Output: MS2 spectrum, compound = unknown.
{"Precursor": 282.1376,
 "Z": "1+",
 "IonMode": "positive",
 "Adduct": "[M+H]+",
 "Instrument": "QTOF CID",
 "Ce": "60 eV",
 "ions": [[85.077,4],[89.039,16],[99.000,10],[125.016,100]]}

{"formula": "C14H20ClN3O", "smiles": "CC(N)C(=O)N1CCN(Cc2cccc(Cl)c2)CC1"}
